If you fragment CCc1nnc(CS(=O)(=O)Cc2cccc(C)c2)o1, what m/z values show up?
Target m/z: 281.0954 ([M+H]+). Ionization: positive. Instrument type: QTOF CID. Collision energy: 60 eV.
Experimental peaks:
abundant [above 30% of base peak]: 77.039 [C6H5+], 79.054 [C6H7+], 103.055 [C8H7+], 105.070 [C8H9+]. less abundant [5-30%]: 115.055. low abundance [below 5%]: 91.054 [C7H7+], 117.058, 119.085.
Collision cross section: 157.6
